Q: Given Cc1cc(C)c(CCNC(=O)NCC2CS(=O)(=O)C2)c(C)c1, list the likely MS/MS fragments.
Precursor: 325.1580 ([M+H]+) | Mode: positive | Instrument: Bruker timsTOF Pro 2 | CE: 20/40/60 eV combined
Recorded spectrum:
91.055	5	C7H7+
105.071	6	C8H9+
116.062	2	C9H8+
117.070	5	C9H9+
119.017	16	C4H7O2S+
119.086	11	C9H11+
131.086	4	C10H11+
132.094	4	C10H12+
136.043	35	C4H10NO2S+
145.102	7	C11H13+
147.117	100	C11H15+
190.123	12	C12H16NO+
325.160	2	C16H25N2O3S+
